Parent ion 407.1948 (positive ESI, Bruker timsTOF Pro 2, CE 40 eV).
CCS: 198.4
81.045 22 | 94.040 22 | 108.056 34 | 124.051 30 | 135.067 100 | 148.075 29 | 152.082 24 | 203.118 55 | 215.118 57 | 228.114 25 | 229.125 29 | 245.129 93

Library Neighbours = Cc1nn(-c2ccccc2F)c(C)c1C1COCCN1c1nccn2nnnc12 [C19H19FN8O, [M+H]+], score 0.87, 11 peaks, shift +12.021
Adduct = [M+H]+
Formula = C20H22N8O2
Smiles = COc1cccc(-n2nc(C)c(C3COCCN3c3nccn4nnnc34)c2C)c1
